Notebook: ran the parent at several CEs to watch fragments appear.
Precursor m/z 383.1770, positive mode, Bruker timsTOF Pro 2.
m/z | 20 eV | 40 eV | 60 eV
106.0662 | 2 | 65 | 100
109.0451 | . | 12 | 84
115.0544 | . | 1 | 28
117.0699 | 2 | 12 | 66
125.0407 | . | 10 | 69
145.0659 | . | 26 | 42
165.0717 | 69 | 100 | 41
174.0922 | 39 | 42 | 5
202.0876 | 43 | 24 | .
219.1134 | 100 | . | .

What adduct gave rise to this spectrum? [M+H]+. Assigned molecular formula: C22H23FN2O3. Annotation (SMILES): O=C(Cc1ccc(NC(=O)C2CC2)cc1)NC1CCCOc2c(F)cccc21. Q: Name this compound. N-(4-{[(9-fluoro-2,3,4,5-tetrahydro-1-benzoxepin-5-yl)carbamoyl]methyl}phenyl)cyclopropanecarboxamide.
